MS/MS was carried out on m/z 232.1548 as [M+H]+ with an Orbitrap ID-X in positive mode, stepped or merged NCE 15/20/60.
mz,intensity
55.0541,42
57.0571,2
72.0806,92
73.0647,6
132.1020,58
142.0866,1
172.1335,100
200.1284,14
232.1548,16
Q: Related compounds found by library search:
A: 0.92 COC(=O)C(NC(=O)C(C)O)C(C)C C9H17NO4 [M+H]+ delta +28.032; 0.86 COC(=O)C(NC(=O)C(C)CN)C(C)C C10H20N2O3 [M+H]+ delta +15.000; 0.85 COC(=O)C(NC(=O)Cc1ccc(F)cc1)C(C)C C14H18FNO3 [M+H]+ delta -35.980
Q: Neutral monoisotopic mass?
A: 231.1471
Q: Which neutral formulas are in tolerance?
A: C11H21NO4 (+2.0 ppm), C12H17N5 (-3.8 ppm)
Q: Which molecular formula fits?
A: C11H21NO4
Q: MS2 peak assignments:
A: 200.1284 C10H18NO3+; 172.1335 C9H18NO2+; 132.1020 C6H14NO2+; 73.0647 C4H9O+; 72.0806 C4H10N+; 55.0541 C4H7+
Q: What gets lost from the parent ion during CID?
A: CH4O (methanol) to 200.1284
Q: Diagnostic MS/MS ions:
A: 72.0806 = valine immonium
Q: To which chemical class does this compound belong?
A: Organic acids and derivatives > Carboxylic acids and derivatives > Amino acids, peptides, and analogues
Q: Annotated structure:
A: COC(=O)C(NC(=O)C(O)C(C)C)C(C)C
